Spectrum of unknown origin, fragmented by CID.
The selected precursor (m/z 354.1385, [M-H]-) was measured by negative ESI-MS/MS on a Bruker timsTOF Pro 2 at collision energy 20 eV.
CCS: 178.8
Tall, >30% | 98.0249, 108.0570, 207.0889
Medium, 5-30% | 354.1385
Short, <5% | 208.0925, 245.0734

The [M-H]- assignment implies a neutral mass of 354.1385 + 1.0073 = 355.1458 Da.
Got 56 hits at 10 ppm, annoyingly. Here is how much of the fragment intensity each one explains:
C15H19F2N5O3 +0.5 ppm, 100%
C16H23FN3O3P -0.9 ppm, 100%
C17H25NO5S +1.2 ppm, 100%
C15H27F2NO2S2 +1.8 ppm, 100%
C18H18FN5O2 +3.7 ppm, 100%
Fragment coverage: C18H18FN5O2 equals C15H19F2N5O3. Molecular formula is C18H18FN5O2 (+3.7 ppm, RDBE 12).
How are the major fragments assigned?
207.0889 C9H11N4O2-, loss of C9H6FN
108.0570 C5H6N3-, loss of C13H11FN2O2
98.0249 C4H4NO2-, loss of C14H13FN4
Structural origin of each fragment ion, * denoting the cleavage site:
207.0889 *C(NC(C)=O)C(=O)N1CCn2nccc21
108.0570 *N1CCn2nccc21
98.0249 *C(=O)C(*)NC(C)=O
Spectrum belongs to N-[3-(6-fluoro-1H-indol-3-yl)-1-oxo-1-{1H,2H,3H-pyrazolo[1,5-a]imidazol-1-yl}propan-2-yl]acetamide (C18H18FN5O2); structure given as c1cc(F)cc2[nH]cc(CC(NC(C)=O)C(=O)N3CCn4nccc43)c12.
